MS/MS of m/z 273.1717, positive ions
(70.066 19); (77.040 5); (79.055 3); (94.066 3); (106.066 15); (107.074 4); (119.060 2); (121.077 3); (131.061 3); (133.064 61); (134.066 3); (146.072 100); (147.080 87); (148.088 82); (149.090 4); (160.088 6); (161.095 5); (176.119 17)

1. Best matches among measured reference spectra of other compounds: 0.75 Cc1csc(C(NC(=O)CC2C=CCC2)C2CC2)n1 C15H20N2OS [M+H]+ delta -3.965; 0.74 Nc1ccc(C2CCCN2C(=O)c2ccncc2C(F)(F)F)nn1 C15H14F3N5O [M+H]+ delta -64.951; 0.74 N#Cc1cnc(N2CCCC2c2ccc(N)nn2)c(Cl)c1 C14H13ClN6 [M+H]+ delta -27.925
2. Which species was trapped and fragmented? [M+H]+
3. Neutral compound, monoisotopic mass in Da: 272.1637
4. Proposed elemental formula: C15H20N4O
5. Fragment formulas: 148.088 C8H10N3+; 146.072 C8H8N3+; 70.066 C4H8N+
6. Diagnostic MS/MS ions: 77.040 = phenyl, 70.066 = pyrrolinium (proline/pyrrolidine immonium)
7. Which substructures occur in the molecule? amide, secondary amine, benzene ring, pyrrolidine, imidazole
8. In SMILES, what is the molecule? CCn1c(NC(=O)C2CCCN2)nc2cc(C)ccc21
9. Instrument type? Bruker timsTOF Pro 2
10. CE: 60 eV
11. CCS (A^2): 168.8
